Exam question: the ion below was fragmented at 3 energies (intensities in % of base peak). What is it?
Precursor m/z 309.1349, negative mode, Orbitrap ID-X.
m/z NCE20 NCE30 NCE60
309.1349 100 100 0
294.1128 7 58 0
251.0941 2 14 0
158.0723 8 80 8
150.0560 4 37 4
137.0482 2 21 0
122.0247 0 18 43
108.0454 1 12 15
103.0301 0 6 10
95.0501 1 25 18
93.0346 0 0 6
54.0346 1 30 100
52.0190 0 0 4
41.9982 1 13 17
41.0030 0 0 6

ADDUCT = [M-H]-
FRAGMENTS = 294.1128 C16H14N4O2-; 251.0941 C14H11N4O-; 158.0723 C9H8N3-; 150.0560 C8H8NO2-; 137.0482 C7H7NO2-; 122.0247 C6H4NO2-; 108.0454 C6H6NO-; 95.0501 C6H7O-
FORMULA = C17H18N4O2
SMILES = Cc1cc(C(=O)NCc2cc(-c3ccncc3)nn2C)c(C)o1
